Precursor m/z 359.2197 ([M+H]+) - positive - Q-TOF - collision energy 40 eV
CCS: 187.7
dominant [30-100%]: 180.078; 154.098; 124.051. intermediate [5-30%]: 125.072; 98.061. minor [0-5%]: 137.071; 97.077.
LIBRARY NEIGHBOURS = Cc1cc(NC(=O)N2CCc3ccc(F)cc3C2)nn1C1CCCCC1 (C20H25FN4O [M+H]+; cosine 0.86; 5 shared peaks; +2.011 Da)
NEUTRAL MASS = 358.2117
FORMULA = C18H26N6O2
SMILES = Cc1noc(C2CCN(C(=O)Nc3nn(C4CCCCC4)cc3C)C2)n1
